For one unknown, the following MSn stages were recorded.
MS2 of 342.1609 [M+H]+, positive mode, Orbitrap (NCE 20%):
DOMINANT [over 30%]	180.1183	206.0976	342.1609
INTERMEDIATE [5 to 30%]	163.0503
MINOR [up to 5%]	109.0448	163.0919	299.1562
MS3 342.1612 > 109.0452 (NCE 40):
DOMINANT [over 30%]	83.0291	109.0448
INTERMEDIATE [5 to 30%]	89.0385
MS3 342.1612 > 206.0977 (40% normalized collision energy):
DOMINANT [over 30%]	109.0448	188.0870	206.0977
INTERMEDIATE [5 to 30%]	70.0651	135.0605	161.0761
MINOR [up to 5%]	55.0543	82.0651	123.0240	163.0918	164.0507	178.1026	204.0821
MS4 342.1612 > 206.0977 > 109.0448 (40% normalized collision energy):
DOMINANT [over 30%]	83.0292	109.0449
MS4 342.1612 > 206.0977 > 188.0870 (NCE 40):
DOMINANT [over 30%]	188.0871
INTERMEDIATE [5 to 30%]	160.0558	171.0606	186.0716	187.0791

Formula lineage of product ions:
C19H21FN3O2+ -(C12H15N3O2)-> C7H6F+
C19H21FN3O2+ -(C7H8N2O)-> C12H13FNO+ -(C5H7NO)-> C7H6F+
C19H21FN3O2+ -(C7H8N2O)-> C12H13FNO+ -(H2O)-> C12H11FN+
Question: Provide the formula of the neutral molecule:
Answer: C19H20FN3O2
Question: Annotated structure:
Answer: NC(=O)c1ccc(NC(=O)N2CCCC2Cc2ccc(F)cc2)cc1
